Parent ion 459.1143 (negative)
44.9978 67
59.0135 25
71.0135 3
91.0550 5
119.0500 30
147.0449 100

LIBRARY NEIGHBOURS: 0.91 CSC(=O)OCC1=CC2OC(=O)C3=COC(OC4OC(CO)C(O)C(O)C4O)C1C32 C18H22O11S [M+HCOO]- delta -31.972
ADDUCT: [M+HCOO]-
CANDIDATE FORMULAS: C18H22O11 (-0.3 ppm), C14H20FN8O2PS (+2.3 ppm), C15H14N10O5 (+3.0 ppm), C15H23FO12 (-3.0 ppm); 106 CHNOPSFCl formulas within 5 ppm
FORMULA: C18H22O11
FRAGMENTS: 147.0449 C9H7O2-, 119.0500 C8H7O-, 44.9978 CHO2-
DIAGNOSTIC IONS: 59.0135 = acetate or sugar cross-ring ion
CLASS: Organooxygen compounds / Carbohydrates and carbohydrate conjugates
NP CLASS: Terpenoids > Monoterpenoids > Iridoids monoterpenoids
SMILES: CC(=O)OCC1=CC2OC(=O)C3=COC(OC4OC(CO)C(O)C(O)C4O)C1C32
NAME: Asperuloside
REPORTED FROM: Morinda citrifolia, Paederia scandens, Paederia foetida, Galium mollugo and 56 more
INSTRUMENT: Orbitrap ID-X
COLLISION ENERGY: NCE 60
